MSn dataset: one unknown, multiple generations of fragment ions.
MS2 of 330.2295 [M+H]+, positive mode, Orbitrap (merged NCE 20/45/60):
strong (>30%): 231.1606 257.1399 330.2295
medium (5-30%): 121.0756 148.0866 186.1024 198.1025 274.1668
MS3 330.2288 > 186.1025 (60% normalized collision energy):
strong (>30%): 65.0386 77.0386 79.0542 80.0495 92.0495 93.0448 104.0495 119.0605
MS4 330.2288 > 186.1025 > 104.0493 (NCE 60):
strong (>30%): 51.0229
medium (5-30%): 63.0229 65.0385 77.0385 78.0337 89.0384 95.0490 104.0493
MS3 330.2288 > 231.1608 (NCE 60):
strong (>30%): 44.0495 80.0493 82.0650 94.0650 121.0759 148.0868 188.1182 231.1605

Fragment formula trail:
C18H28N5O+ -(C7H16N2O)-> C11H12N3+ -(C4H6N2)-> C7H6N+
C18H28N5O+ -(C5H9NO)-> C13H19N4+
formula: C18H27N5O
smiles: N(C(=O)N1CC2CN(c3ccc(C4CC4)nn3)CC2C1)C(C)(C)C
